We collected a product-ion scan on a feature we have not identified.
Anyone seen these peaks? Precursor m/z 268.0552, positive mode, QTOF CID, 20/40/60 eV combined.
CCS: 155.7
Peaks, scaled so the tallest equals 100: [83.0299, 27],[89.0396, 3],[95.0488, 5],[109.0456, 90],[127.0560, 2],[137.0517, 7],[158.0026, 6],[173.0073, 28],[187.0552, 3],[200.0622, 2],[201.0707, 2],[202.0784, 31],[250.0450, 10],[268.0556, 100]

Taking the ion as [M+H]+, the neutral mass is 268.0552 - 1.0073 = 267.0479 Da.
Formula: C11H10FN3O2S, +0.6 ppm, RDBE 8 (one of 33 candidates at 10 ppm).
Subformula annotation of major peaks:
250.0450 C11H9FN3OS+, loss of water (H2O)
173.0073 C7H6FO2S+, loss of C4H5N3
158.0026 C4H4N3O2S+, loss of C7H7F
109.0456 C7H6F+, loss of C4H5N3O2S; fluorobenzyl
These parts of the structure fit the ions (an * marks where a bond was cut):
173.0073 *S(=O)(=O)c1ccc(C)c(F)c1
158.0026 *S(=O)(=O)Nc1ncccn1
109.0456 *c1ccc(C)c(F)c1
Annotation: Cc1ccc(S(=O)(=O)Nc2ncccn2)cc1F, C11H10FN3O2S
